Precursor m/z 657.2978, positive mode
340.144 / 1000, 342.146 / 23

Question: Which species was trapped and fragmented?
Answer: [2M+Na]+
Question: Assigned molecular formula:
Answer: C17H20FN3O2
Question: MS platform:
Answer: Bruker timsTOF Pro 2
Question: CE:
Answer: 20 eV
Question: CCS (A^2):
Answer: 259.2
